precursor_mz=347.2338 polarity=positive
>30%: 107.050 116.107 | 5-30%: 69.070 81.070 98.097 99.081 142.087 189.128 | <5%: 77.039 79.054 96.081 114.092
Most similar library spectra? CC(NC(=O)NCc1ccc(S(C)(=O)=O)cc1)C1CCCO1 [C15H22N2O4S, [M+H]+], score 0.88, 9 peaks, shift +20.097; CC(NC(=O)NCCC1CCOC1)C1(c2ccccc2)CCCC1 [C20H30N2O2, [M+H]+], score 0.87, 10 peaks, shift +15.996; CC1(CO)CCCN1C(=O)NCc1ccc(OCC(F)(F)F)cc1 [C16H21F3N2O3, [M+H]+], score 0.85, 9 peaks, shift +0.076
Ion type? [M+H]+
Empirical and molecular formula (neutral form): C20H30N2O3
Notable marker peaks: 77.039 = phenyl
Proposed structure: O=C(NCc1cccc(OC2CCCCC2)c1)N1CCC(CCO)C1
MS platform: Bruker timsTOF Pro 2
CE: 40 eV
CCS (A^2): 194.8
